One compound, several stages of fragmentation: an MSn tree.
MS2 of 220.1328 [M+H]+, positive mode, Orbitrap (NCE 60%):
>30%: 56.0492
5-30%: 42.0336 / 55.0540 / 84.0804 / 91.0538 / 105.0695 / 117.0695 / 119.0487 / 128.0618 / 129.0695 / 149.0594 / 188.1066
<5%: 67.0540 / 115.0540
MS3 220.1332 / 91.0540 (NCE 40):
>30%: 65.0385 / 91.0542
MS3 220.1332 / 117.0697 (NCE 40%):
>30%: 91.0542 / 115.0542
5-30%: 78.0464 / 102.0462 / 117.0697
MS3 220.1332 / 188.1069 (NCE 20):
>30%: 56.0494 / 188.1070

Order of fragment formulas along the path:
C13H18NO2+, minus C6H11NO2 gives C7H7+
C13H18NO2+, minus C4H9NO2 gives C9H9+
C13H18NO2+, minus CH4O gives C12H14NO+
Formula: C13H17NO2
Smiles: COC(=O)c1cccc(C2CCNCC2)c1
